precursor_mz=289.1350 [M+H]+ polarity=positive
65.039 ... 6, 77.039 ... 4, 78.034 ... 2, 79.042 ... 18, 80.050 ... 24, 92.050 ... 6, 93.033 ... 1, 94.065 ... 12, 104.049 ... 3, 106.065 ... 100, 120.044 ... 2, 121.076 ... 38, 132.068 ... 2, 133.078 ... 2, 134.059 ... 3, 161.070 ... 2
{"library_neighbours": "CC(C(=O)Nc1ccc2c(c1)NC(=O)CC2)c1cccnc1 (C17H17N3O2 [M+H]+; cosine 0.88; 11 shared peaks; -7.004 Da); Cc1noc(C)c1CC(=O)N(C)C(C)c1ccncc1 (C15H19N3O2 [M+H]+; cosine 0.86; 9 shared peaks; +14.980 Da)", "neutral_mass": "288.1274", "formula": "C16H17FN2O2", "fragments": "121.076 C7H9N2+; 106.065 C7H8N+; 94.065 C6H8N+; 80.050 C5H6N+; 79.042 C5H5N+", "groups": "amide, benzene ring, pyridine, aryl fluoride", "smiles": "CC(Oc1ccccc1F)C(=O)NC(C)c1ccncc1", "name": "2-(2-fluorophenoxy)-N-[1-(pyridin-4-yl)ethyl]propanamide", "instrument": "Bruker timsTOF Pro 2", "collision_energy": "60 eV", "ccs": "171.2"}
